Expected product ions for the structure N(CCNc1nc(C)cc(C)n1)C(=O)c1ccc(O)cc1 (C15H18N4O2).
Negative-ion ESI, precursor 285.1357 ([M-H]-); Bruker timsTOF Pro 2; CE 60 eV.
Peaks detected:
BIG PEAKS [>30%]	93.035 [C6H5O-], 118.030 [C7H4NO-]
MID-SIZE PEAKS [5-30%]	92.027, 122.072 [C6H8N3-]
SMALL PEAKS [<5%]	132.047 [C8H6NO-], 148.042
